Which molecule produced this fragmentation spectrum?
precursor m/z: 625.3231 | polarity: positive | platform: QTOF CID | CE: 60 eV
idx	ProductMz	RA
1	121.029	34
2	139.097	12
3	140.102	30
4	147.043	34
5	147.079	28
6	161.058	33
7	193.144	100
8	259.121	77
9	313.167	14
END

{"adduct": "[2M+H]+", "formula": "C17H20N4O2", "smiles": "O=C(NCc1nncn1C1CC1)c1ccccc1OCC1CC1", "name": "N-[(4-cyclopropyl-4H-1,2,4-triazol-3-yl)methyl]-2-(cyclopropylmethoxy)benzamide"}
